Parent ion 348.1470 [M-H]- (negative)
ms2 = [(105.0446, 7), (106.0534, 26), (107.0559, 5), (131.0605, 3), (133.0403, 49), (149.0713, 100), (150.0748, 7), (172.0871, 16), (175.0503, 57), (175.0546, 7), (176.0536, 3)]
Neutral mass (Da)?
349.1539
Identify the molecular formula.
C19H19N5O2
Give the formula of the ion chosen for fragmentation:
C19H18N5O2-
Identify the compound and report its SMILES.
CC(=O)Nc1ccc(NC(=O)Nc2nn(-c3ccccc3)cc2C)cc1
MS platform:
Bruker timsTOF Pro 2
CE:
40 eV
CCS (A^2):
196.2
